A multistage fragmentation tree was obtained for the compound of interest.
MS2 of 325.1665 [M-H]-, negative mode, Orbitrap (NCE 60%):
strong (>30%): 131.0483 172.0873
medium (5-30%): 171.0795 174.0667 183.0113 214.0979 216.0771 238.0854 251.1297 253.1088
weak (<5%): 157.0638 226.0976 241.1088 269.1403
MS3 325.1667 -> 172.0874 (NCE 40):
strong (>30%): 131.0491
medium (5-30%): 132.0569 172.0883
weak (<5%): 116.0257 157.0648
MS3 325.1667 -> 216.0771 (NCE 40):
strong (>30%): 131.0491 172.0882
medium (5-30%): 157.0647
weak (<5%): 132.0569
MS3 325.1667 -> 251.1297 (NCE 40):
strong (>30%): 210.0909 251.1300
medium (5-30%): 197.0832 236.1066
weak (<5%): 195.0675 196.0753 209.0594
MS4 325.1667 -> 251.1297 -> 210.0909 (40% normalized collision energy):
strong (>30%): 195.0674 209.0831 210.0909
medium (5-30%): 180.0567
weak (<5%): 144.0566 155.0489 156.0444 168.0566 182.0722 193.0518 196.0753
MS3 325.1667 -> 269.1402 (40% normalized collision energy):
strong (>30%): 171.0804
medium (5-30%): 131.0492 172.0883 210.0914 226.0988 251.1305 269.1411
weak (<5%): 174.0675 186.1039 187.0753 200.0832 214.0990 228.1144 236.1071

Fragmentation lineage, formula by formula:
C18H21N4O2- -(C8H11NO2)-> C10H10N3-
C18H21N4O2- -(C7H11N)-> C11H10N3O2-
C18H21N4O2- -(C3H6O2)-> C15H15N4- -(C3H5)-> C12H10N4-
C18H21N4O2- -(C3H4O)-> C15H17N4O-
What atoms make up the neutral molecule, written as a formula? C18H22N4O2. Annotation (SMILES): C12(CCC1)COCCN2C(=O)c1ccnc2nc(CC3CC3)[nH]c12.
